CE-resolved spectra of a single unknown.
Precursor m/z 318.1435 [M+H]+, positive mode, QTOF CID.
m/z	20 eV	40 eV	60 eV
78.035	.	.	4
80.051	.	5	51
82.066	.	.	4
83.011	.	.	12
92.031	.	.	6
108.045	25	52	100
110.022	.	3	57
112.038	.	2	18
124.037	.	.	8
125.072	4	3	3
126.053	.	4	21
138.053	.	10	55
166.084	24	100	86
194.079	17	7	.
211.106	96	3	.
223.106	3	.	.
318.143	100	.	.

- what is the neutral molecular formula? C14H18F3N3O2
- What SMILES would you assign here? O=C(NCc1ccc(O)nc1)C1CCCN(CC(F)(F)F)C1
